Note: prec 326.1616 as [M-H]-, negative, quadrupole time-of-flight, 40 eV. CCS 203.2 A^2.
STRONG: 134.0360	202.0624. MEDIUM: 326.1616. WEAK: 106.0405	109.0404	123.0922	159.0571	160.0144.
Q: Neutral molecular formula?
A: C17H21N5O2
Q: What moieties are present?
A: amide, pyridine, pyrazole
Q: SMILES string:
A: CC(C)c1cc(C(=O)Nc2ccc(NC(=O)C3CC3)nc2)n(C)n1
